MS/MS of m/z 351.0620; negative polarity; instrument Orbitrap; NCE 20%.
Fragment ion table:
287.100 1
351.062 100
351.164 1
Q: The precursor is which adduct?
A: [M-H]-
Q: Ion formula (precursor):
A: C16H13F2N2O3S-
Q: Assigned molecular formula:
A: C16H14F2N2O3S
Q: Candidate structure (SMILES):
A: CN1C(=O)CCc2cc(NS(=O)(=O)c3cc(F)cc(F)c3)ccc21
